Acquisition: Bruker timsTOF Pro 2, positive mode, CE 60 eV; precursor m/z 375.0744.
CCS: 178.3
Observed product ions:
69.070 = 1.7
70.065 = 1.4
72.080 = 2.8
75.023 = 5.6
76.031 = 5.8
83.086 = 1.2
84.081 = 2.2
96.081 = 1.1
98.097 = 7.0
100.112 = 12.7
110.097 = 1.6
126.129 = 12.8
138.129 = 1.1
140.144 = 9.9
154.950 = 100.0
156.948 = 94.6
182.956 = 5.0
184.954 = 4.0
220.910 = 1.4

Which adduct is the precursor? [M+H]+
For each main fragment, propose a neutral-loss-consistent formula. 154.950 C6H4Br+; 140.144 C9H18N+; 126.129 C8H16N+; 100.112 C6H14N+; 98.097 C6H12N+; 76.031 C6H4+; 75.023 C6H3+
Label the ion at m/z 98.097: C6H12N+
Assign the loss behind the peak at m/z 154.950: C9H20N2O2S
Q: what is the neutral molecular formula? C15H23BrN2O2S
Count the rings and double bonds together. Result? 5
Name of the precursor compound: 3-bromo-N-[2-(4-methylpiperidin-1-yl)propyl]benzene-1-sulfonamide
Any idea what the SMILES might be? c1ccc(Br)cc1S(=O)(=O)NCC(C)N1CCC(C)CC1
